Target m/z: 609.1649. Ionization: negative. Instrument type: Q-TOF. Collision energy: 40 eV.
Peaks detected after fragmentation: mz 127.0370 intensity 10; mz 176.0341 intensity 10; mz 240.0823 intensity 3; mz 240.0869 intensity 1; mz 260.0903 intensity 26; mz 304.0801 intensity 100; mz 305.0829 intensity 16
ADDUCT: [2M-H]-
FORMULA: C16H13F2NO3
FRAGMENTS: 127.0370 C7H5F2-
SMILES: O=C(Cc1ccc(F)c(F)c1)NCc1cccc(C(=O)O)c1
